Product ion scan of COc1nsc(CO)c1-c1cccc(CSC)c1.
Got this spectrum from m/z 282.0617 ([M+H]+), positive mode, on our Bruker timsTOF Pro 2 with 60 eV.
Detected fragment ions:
174.037   13 <C10H8NS+>, 147.027   100, 134.019   42, 130.066   47, 121.011   16 <C7H5S+>, 115.055   69, 103.055   50, 102.046   13, 98.991   13 <C4H3OS+>, 91.055   11 <C7H7+>, 77.040   23 <C6H5+>, 68.980   12
Collision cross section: 165.3
